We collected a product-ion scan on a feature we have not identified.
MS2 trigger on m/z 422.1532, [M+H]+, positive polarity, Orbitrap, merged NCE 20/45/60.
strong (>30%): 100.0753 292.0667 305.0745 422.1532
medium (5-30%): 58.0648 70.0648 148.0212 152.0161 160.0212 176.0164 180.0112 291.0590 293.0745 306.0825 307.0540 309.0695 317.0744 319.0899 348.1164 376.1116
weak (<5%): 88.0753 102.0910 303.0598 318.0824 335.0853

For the [M+H]+ case the neutral comes to 422.1532 - 1.0073 = 421.1459 Da.
Within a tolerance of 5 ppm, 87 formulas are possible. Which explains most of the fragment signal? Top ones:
C23H23N3O3S -0.2 ppm, 87%
C14H25FN7O3PS -0.5 ppm, 86%
C15H27N5O5S2 +1.3 ppm, 83%
Top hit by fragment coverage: C23H23N3O3S [-0.2 ppm, RDBE 14]
Diagnostic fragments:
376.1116 C21H18N3O2S+, loss of C2H6O
348.1164 C20H18N3OS+, loss of C3H6O2
319.0899 C19H15N2OS+, loss of C4H9NO2
317.0744 C19H13N2OS+, loss of C4H11NO2
309.0695 C17H13N2O2S+, loss of C6H11NO
305.0745 C18H13N2OS+, loss of C5H11NO2
292.0667 C17H12N2OS+, loss of C6H12NO2
291.0590 C17H11N2OS+, loss of C6H13NO2
100.0753 C5H10NO+, loss of C18H14N2O2S; methylene-morpholinium
These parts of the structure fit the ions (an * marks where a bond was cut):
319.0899 *CCCc1ccc2oc(-c3cc4sccc4cn3)cc(=N*)c2c1
317.0744 *CCCc1ccc2oc(-c3cc4sccc4cn3)cc(=N*)c2c1
309.0695 *Cc1ccc2oc(-c3cc4sccc4cn3)cc(=NO)c2c1
305.0745 *CCc1ccc2oc(-c3cc4sccc4cn3)cc(=N*)c2c1
Compound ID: Foliglurax; molecular formula C23H23N3O3S; SMILES ON=c1cc(-c2cc3sccc3cn2)oc2ccc(CCCN3CCOCC3)cc12
